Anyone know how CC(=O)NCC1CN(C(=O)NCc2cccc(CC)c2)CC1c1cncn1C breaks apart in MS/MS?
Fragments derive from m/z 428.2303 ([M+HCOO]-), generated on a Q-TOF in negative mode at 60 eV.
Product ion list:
150.1036 : 100, 81.0450 : 37, 221.1429 : 10, 178.0972 : 10, 119.0632 : 5, 170.0716 : 5, 134.0747 : 4
CCS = 206.5
